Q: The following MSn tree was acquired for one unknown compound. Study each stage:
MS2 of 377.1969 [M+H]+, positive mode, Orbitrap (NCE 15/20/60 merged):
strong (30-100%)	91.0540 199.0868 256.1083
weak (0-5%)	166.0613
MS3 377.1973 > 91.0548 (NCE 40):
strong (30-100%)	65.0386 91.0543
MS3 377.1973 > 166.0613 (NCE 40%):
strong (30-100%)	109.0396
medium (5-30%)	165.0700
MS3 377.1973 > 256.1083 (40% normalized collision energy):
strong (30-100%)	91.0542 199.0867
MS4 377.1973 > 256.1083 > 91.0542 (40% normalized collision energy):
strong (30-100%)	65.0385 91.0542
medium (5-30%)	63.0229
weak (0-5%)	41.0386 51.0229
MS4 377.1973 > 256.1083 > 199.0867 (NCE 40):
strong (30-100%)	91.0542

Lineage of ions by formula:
C22H25N4O2+ -(C15H18N4O2)-> C7H7+
C22H25N4O2+ -(C15H17N)-> C7H8N3O2+
C22H25N4O2+ -(C8H11N)-> C14H14N3O2+ -(C7H7N3O2)-> C7H7+
C22H25N4O2+ -(C8H11N)-> C14H14N3O2+ -(C2H3NO)-> C12H11N2O+
Question: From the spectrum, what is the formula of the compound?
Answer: C22H24N4O2
Question: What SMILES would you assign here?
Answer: O=C(NCC(=O)Nc1c(C)cccc1C)c1cnn(Cc2ccccc2)c1C
